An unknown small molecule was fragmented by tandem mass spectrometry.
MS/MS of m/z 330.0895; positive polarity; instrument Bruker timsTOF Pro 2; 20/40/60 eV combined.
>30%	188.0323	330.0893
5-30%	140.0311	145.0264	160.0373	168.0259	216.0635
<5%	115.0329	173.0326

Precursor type [M+H]+; M(neutral) = 330.0895 - 1.0073 = 329.0822 Da.
Elemental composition C14H14F3N3OS (+3.8 ppm, RDBE 8), picked from 74 formulas within 10 ppm.
Explained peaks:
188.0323 C8H5F3NO+, loss of C6H10N2S
168.0259 C8H4F2NO+, loss of C6H11FN2S
160.0373 C7H5F3N+, loss of C7H10N2OS
145.0264 C7H4F3+, loss of C7H11N3OS
140.0311 C7H4F2N+, loss of C7H11FN2OS
Everything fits CCc1nnsc1C(=O)N(CC)c1ccc(C(F)(F)F)cc1, a C14H14F3N3OS molecule.
